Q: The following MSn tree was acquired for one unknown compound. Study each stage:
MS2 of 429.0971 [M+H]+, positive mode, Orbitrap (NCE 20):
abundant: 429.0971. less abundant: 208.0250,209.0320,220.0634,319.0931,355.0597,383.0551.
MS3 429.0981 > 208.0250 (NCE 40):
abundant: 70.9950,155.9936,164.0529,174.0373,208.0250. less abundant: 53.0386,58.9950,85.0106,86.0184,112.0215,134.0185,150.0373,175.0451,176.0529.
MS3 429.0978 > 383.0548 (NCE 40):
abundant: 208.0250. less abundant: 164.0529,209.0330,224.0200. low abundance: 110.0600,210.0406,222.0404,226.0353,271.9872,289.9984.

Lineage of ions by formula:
C18H25N2O4S3+ -(C8H15NO4S)-> C10H10NS2+
C18H25N2O4S3+ -(C2H6O)-> C16H19N2O3S3+
{"formula": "C18H24N2O4S3", "class": "Piperidinecarboxylic acids and derivatives", "smiles": "CCOC(=O)C1CCCN(S(=O)(=O)c2cc(-c3nc(C)c(C)s3)sc2C)C1", "name": "ETHYL 1-{[5-(4,5-DIMETHYL-1,3-THIAZOL-2-YL)-2-METHYLTHIOPHEN-3-YL]SULFONYL}PIPERIDINE-3-CARBOXYLATE"}
